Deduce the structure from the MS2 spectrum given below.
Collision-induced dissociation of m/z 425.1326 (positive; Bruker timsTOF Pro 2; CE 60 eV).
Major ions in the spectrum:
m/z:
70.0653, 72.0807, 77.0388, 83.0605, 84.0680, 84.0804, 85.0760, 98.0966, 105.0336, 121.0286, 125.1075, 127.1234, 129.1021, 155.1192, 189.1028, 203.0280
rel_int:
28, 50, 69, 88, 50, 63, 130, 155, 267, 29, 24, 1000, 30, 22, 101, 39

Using [M+H]+, the arithmetic 425.1326 - 1.0073 gives 424.1253 Da for M.
Formula: C18H24N4O4S2, +3.4 ppm, RDBE 9 (one of 242 candidates at 10 ppm).
Here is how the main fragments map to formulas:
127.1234 C7H15N2+, loss of C11H10N2O4S2
105.0336 C7H5O+, loss of C11H20N4O3S2; benzoyl
98.0966 C6H12N+, loss of C12H13N3O4S2
85.0760 C4H9N2+, loss of C14H16N2O4S2
84.0804 C5H10N+, loss of C13H15N3O4S2
83.0605 C4H7N2+, loss of C14H18N2O4S2
77.0388 C6H5+, loss of C12H20N4O4S2; phenyl
So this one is 4-{[4-(1-hydroxybutan-2-yl)piperazin-1-yl]sulfonyl}-N-(1,3-thiazol-2-yl)benzamide, C18H24N4O4S2, with SMILES C1CN(C(CC)CO)CCN1S(=O)(=O)c1ccc(C(=O)Nc2nccs2)cc1.
